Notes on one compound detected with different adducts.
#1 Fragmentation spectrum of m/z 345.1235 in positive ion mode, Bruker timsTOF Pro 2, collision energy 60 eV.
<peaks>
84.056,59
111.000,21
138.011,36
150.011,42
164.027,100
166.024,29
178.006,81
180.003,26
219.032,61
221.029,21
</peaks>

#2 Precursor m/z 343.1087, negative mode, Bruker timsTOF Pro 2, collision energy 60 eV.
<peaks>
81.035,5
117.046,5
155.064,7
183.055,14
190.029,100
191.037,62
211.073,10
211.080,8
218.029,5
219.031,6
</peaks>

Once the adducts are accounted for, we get 344.1162 from 345.1235 as [M+H]+; 344.1160 from 343.1087 as [M-H]-.
formula: C16H17ClN6O
fragments: from the [M-H]- precursor, 218.029 C11H7ClN2O-
smiles: c1ccc(Cl)cc1-c1nc(C(=O)N(C)Cc2ncnn2C)c(C)[nH]1
name: 2-(3-chlorophenyl)-N,5-dimethyl-N-[(1-methyl-1H-1,2,4-triazol-5-yl)methyl]-1H-imidazole-4-carboxamide
